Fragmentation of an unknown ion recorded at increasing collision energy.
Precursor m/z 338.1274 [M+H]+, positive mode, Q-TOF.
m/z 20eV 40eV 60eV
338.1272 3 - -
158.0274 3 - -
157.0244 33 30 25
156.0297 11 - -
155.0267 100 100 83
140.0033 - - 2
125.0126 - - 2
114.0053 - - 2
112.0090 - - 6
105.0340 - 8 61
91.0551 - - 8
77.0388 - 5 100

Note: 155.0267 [C8H8ClO+] is the top peak at low CE, replaced by 77.0388 [C6H5+] once the energy is high.
FORMULA	C16H20ClN3O3
SMILES	COc1ccc(CNC2COCC2Oc2cnn(C)c2)cc1Cl
NAME	(3S,4S)-N-[(3-chloro-4-methoxyphenyl)methyl]-4-[(1-methyl-1H-pyrazol-4-yl)oxy]oxolan-3-amine
